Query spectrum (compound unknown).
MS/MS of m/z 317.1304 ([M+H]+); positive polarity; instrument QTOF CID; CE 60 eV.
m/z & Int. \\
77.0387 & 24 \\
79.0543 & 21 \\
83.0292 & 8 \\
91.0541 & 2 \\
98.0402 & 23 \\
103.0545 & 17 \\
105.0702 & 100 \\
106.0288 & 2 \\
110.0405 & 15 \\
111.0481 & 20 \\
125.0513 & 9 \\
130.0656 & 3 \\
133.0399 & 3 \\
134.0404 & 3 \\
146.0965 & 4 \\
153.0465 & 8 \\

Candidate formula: C17H17FN2O3. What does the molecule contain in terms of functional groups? amide, methoxy, carbamate, benzene ring, aryl fluoride. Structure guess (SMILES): COC(=O)Nc1cc(NC(=O)Cc2ccccc2C)ccc1F. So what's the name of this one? methyl N-{2-fluoro-5-[2-(2-methylphenyl)acetamido]phenyl}carbamate.
